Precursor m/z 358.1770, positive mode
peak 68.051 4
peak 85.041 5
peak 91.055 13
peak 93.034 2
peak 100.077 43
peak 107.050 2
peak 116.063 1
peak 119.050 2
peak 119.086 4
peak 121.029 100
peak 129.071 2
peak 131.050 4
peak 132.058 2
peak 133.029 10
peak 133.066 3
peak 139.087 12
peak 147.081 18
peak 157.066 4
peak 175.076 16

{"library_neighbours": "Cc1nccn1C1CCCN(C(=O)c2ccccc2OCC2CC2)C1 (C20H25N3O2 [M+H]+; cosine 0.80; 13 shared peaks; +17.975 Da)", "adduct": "[M+H]+", "formula": "C19H23N3O4", "groups": "amide; methoxy; benzene ring; pyrrolidine", "smiles": "Cc1nnc(C2CC(OC)CN2C(=O)c2ccccc2OC2CCC2)o1", "instrument": "Bruker timsTOF Pro 2", "collision_energy": "40 eV", "ccs": "183.0"}
